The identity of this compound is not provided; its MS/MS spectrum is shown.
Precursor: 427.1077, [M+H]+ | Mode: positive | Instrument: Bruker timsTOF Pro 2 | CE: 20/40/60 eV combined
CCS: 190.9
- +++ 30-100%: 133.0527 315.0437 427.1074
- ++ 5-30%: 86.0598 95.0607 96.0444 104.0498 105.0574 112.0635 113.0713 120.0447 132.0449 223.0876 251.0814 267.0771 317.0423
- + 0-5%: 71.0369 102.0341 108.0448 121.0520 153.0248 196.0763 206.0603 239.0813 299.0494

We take [M+H]+, so the intact neutral weighs 427.1077 - 1.0073 = 426.1004 Da.
279 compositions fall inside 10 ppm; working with C20H18N4O5S (+1.5 ppm; RDBE 14).
Identify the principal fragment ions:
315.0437 C15H11N2O4S+, loss of C5H8N2O
251.0814 C15H11N2O2+, loss of C5H8N2O3S
132.0449 C8H6NO+, loss of C12H13N3O4S
113.0713 C5H9N2O+, loss of C15H10N2O4S
112.0635 C5H8N2O+, loss of C15H11N2O4S
105.0574 C7H7N+, loss of C13H12N3O5S
104.0498 C7H6N+, loss of C13H13N3O5S
96.0444 C5H6NO+, loss of C15H13N3O4S
95.0607 C5H7N2+, loss of C15H12N2O5S
Fragment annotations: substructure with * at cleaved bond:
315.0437 *S(=O)(=O)c1ccc(NC(=O)COc2ccc(C#N)cc2)cc1
251.0814 *c1ccc(NC(=O)COc2ccc(C#N)cc2)cc1
132.0449 *COc1ccc(C#N)cc1
113.0713 *Nc1onc(C)c1C
Conclusion: 2-(4-cyanophenoxy)-N-{4-[(3,4-dimethyl-1,2-oxazol-5-yl)sulfamoyl]phenyl}acetamide, C20H18N4O5S, O=S(=O)(Nc1onc(C)c1C)c1ccc(NC(=O)COc2ccc(C#N)cc2)cc1.
